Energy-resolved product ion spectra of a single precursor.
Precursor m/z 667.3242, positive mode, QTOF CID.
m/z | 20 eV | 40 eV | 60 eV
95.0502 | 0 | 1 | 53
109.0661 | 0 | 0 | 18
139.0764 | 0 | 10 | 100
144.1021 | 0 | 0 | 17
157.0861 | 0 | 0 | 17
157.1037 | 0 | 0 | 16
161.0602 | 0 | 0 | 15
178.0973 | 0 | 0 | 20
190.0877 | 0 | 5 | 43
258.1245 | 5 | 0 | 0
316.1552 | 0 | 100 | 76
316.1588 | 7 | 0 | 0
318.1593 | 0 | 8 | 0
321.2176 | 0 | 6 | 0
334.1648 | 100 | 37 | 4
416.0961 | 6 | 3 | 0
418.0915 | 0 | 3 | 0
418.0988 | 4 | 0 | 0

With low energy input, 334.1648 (C18H24NO5+) is the prominent product ion; with high energy input, 139.0764 (C8H11O2+) is.
Question: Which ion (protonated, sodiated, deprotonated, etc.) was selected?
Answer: [2M+H]+
Question: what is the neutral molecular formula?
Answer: C18H23NO5
Question: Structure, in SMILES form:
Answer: C(=O)(NCC(C(=O)O)C1CCOCC1)C1COc2ccccc2C1
Question: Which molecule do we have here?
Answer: 3-[(3,4-dihydro-2H-1-benzopyran-3-yl)formamido]-2-(oxan-4-yl)propanoic acid
